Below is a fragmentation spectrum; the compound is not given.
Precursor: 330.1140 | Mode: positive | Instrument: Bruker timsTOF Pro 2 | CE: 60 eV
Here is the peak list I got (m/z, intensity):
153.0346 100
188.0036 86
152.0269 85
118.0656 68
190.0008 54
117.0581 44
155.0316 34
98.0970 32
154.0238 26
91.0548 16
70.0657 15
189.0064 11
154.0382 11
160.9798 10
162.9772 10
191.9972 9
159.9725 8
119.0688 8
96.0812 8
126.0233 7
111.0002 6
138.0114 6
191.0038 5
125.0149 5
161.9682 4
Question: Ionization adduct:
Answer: [M+H]+
Question: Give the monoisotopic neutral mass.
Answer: 329.1062
Question: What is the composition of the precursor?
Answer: C15H22Cl2N3O+
Question: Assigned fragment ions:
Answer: 188.0036 C8H8Cl2N+, 152.0269 C8H7ClN+, 118.0656 C8H8N+, 117.0581 C8H7N+, 98.0970 C6H12N+
Question: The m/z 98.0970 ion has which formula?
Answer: C6H12N+
Question: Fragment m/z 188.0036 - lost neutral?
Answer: C7H14N2O
Question: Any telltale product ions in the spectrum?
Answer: 125.0149 = chlorobenzyl
Question: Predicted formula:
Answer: C15H21Cl2N3O
Question: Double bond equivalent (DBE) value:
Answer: 6
Question: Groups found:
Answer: amide; tertiary amine; aniline nitrogen; benzene ring; piperidine; aryl chloride
Question: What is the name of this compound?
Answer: 2-[(2,4-dichlorophenyl)amino]-N-(1-methylpiperidin-4-yl)propanamide
Question: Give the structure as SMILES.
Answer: CC(Nc1ccc(Cl)cc1Cl)C(=O)NC1CCN(C)CC1
